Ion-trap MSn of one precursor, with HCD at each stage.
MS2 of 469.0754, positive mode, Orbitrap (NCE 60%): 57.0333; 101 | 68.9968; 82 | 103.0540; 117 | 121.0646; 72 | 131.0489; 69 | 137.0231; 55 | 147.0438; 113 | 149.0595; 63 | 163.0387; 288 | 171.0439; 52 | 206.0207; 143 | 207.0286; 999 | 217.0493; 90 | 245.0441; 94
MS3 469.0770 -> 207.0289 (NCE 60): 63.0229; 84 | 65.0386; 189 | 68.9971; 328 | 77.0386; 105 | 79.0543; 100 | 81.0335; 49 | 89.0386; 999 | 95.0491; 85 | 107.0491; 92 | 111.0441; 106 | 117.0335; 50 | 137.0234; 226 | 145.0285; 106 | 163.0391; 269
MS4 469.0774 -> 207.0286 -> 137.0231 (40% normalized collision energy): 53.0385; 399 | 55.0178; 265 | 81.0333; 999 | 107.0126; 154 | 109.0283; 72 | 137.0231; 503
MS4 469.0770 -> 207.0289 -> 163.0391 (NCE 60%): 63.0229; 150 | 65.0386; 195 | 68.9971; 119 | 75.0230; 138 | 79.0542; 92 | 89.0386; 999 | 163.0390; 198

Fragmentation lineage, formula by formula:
C23H17O11+ -(C13H10O6)-> C10H7O5+ -(CO2)-> C9H7O3+
Q: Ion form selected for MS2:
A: [M+H]+
Q: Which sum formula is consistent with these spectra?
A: C23H16O11
Q: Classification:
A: Organoheterocyclic compounds > Benzopyrans > 1-benzopyrans
Q: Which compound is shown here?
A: cromolyn
Q: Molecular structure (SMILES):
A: O=C(O)c1cc(=O)c2c(OCC(O)COc3cccc4oc(C(=O)O)cc(=O)c34)cccc2o1
